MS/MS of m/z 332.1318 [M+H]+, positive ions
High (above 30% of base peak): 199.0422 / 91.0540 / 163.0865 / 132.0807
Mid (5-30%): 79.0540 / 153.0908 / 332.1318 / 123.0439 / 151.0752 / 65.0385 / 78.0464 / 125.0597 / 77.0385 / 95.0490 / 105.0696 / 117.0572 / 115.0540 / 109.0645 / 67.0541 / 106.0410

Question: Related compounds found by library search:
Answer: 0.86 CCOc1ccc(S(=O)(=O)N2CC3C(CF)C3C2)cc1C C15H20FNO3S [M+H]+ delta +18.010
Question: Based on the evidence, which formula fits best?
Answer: C18H21NO3S
Question: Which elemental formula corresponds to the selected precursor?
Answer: C18H22NO3S+
Question: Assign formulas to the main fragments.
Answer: 199.0422 C9H11O3S+; 132.0807 C9H10N+; 91.0540 C7H7+
Question: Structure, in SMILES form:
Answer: CCOc1ccc(S(=O)(=O)N2CCc3ccccc3C2)cc1C
Question: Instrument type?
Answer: Orbitrap ID-X, MSn scans merged into one pseudo-MS2
Question: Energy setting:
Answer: merged NCE 20/30/40/60
